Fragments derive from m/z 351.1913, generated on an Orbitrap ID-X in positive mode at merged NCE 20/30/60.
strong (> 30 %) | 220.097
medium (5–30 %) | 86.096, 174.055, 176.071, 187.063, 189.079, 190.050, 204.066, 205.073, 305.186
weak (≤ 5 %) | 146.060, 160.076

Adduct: [M+H]+
Formula: C18H26N2O5
Smiles: COc1cc2c(cc1OC)CN(C(=O)NC(CC(C)C)C(=O)O)CC2
